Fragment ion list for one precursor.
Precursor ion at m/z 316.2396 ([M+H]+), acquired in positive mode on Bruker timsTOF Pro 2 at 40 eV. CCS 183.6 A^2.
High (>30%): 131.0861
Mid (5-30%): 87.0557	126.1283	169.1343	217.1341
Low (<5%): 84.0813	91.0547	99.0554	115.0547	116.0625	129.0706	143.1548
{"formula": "C19H29N3O", "smiles": "C(NC(=O)NCCN1CCC(C)CC1)c1ccc2c(c1)CCC2"}
